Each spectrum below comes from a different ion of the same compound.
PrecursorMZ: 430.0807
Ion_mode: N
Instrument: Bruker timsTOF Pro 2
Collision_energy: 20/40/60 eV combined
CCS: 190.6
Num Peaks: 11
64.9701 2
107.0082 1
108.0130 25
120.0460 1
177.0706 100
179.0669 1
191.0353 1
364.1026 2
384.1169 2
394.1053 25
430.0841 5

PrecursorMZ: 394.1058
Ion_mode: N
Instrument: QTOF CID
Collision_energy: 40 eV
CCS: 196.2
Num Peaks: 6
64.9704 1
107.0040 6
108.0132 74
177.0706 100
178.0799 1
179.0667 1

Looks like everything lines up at 395.1113 from 430.0807 as [M+Cl]-, 395.1131 from 394.1058 as [M-H]- neutral.
FORMULA: C15H20F3N3O4S
FRAGMENTS: from the [M-H]- precursor, 177.0706 C6H13N2O2S-; 108.0132 C2H6NO2S-
SMILES: CCNS(=O)(=O)C1CCN(C(=O)NCc2ccc(OC(F)F)c(F)c2)C1
